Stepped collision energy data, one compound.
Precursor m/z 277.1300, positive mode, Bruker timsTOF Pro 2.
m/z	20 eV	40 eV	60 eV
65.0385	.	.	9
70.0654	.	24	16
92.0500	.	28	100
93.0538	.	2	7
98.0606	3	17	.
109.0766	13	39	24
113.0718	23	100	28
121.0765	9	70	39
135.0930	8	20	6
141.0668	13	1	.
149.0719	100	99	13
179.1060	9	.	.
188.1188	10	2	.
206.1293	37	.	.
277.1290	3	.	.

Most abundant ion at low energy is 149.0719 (C8H9N2O+); at high energy it is 92.0500 (C6H6N+).
1. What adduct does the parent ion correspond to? [M+H-NH3]+
2. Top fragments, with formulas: 206.1293 C11H16N3O+, 149.0719 C8H9N2O+, 141.0668 C6H9N2O2+, 121.0765 C7H9N2+, 113.0718 C5H9N2O+, 109.0766 C6H9N2+, 98.0606 C5H8NO+, 92.0500 C6H6N+
3. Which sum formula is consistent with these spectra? C13H19N5O3
4. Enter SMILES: Cc1cccc(NC(=O)CN(C)C(C)C(=O)NC(N)=O)n1
